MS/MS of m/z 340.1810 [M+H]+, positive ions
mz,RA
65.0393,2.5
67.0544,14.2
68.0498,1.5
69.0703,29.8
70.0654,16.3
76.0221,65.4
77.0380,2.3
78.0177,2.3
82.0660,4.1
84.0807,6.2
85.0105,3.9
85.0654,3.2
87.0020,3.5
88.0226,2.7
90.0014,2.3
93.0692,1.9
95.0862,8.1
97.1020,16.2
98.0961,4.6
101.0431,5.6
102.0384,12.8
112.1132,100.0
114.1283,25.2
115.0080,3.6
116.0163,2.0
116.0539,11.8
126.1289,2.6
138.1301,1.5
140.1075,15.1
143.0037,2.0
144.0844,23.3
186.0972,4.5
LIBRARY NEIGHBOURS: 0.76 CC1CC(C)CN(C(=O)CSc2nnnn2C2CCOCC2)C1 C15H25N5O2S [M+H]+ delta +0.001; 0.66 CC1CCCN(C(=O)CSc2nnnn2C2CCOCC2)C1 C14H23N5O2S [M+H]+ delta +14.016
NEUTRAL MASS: 339.1729
FORMULA: C15H25N5O2S
PRECURSOR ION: C15H26N5O2S+
FRAGMENTS: 144.0844 C7H14NS+, 114.1283 C7H16N+, 112.1132 C7H14N+, 70.0654 C4H8N+, 69.0703 C5H9+
SMILES: CC1CCCC(C)N1C(=O)CSc1nnnn1C1CCOCC1
INSTRUMENT: Bruker timsTOF Pro 2
COLLISION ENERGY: 60 eV
CCS: 184.1
